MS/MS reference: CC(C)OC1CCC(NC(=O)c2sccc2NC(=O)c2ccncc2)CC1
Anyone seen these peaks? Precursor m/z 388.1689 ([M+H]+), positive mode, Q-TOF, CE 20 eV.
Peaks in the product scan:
m/z = 81.0701 98.0970 158.1547 205.0437 231.0229 248.0497 328.1123 346.1225 388.1701
Rel. Int. = 5 13 60 5 100 3 8 2 70
